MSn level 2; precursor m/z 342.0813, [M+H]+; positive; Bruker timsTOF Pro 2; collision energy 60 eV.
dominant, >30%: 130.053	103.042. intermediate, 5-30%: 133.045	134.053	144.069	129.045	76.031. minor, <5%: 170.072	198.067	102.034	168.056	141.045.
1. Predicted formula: C18H13ClFN3O
2. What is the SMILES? C(=O)(NC1CC1c1ccc(Cl)c(F)c1)c1ccnc2ccncc12
